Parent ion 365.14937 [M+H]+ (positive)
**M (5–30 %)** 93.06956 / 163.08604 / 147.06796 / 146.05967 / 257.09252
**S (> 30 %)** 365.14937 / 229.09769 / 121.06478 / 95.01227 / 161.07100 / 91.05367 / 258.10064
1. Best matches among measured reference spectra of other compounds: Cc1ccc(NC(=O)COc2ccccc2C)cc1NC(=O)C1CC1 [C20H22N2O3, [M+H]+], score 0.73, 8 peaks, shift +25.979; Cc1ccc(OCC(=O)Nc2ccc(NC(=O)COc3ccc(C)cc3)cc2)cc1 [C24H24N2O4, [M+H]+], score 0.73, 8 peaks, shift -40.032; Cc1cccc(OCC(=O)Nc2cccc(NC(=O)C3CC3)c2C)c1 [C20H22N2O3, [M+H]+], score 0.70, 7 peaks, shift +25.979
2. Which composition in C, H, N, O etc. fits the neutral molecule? C21H20N2O4
3. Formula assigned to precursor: C21H21N2O4+
4. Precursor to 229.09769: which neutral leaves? C8H8O2
5. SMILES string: Cc1ccc(OCC(=O)Nc2ccc(NC(=O)c3ccco3)c(C)c2)cc1
6. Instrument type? Orbitrap ID-X
7. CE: stepped or merged NCE 20/30/60
